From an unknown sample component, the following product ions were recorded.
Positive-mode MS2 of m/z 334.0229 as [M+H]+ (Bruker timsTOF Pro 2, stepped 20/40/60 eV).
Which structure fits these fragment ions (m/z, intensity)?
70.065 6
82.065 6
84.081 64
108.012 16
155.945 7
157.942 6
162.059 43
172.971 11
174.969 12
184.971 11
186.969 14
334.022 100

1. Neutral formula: C11H16BrN3O2S
2. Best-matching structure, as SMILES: CS(=O)(=O)N1CCCC1CNc1ccc(Br)cn1
